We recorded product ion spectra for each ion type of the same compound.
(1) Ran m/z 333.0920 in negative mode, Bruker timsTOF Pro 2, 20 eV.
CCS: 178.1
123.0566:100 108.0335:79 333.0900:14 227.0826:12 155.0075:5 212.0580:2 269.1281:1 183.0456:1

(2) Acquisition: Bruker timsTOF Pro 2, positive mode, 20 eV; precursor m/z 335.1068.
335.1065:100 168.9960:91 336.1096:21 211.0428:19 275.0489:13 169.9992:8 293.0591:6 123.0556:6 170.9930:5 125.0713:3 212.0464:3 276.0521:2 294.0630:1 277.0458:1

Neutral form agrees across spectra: 334.0993 from 333.0920 as [M-H]-, 334.0995 from 335.1068 as [M+H]+.
Question: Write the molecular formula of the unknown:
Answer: C16H18N2O4S
Question: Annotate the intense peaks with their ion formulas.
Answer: from the [M-H]- precursor, 227.0826 C13H11N2O2-, 123.0566 C6H7N2O-, 108.0335 C5H4N2O-
Question: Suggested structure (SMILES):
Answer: COc1ccc(NC(=O)c2ccccc2S(=O)(=O)C(C)C)cn1
